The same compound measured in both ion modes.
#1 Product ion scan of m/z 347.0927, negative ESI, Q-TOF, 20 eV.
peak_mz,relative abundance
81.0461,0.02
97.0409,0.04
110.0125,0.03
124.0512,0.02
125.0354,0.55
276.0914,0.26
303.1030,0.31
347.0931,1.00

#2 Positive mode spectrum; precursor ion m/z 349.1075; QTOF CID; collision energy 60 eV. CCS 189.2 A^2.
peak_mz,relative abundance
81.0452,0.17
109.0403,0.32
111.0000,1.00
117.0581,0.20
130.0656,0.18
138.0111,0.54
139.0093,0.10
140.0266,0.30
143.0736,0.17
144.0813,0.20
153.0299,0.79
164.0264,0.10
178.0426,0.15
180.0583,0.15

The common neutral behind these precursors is 348.1000 from 347.0927 as [M-H]-; 348.1002 from 349.1075 as [M+H]+.
Which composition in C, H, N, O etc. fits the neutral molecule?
C16H17ClN4O3
What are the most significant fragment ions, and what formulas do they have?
from the [M+H]+ precursor, 153.0299 C6H5N2O3+, 140.0266 C7H7ClN+, 138.0111 C7H5ClN+, 111.0000 C6H4Cl+, 109.0403 C5H5N2O+
2D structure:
Cn1nc(C(=O)O)cc1C(=O)NC1CCN(c2cccc(Cl)c2)C1
